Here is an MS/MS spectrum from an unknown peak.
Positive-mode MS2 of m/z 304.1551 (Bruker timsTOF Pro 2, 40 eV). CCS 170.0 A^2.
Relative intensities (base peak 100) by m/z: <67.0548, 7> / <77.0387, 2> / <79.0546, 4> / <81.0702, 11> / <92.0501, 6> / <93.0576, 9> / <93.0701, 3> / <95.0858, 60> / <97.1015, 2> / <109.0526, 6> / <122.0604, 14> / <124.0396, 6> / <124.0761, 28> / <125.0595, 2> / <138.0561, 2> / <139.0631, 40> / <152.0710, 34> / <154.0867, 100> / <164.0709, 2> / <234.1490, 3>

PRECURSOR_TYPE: [M+H]+
The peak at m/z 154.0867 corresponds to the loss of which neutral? C9H10O2
Molecular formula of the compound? C17H21NO4
Which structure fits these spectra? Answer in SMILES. COc1ccc(N2C(=O)CC3(CCCCC3)C2=O)c(OC)c1
Identified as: 2-(2,4-dimethoxyphenyl)-2-azaspiro[4.5]decane-1,3-dione
